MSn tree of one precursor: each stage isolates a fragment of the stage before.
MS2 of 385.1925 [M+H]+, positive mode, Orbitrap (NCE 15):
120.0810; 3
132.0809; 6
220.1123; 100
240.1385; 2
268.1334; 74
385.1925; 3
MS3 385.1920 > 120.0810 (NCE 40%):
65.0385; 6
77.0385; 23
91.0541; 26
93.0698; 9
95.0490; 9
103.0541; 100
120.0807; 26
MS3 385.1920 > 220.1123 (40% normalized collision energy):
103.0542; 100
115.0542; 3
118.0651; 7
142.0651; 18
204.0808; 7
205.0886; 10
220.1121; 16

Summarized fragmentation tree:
C25H25N2O2+ -(C17H15NO2)-> C8H10N+
C25H25N2O2+ -(C9H11NO2)-> C16H14N+
1. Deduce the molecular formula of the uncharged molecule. C25H24N2O2
2. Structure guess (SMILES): Cc1ccccc1OCC(=O)NCC(c1ccccc1)c1c[nH]c2ccccc12
